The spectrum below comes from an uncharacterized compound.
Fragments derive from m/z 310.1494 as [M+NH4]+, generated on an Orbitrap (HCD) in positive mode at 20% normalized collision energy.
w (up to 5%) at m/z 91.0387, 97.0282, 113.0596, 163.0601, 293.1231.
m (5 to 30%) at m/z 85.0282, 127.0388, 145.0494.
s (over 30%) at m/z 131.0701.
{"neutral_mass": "292.1158", "precursor_ion": "C12H24NO8+", "fragments": "145.0494 C6H9O4+, 131.0701 C6H11O3+, 85.0282 C4H5O2+", "formula": "C12H20O8", "rdbe": "3", "class": "Fatty acyl glycosides", "np_class": "Terpenoids > Monoterpenoids", "groups": "lactone, alcohol, glycoside", "smiles": "CC1(C)COC(=O)C1OC1OC(CO)C(O)C(O)C1O", "name": "Pantoyl lactone glucoside", "reported_from": "Lygodium japonicum"}
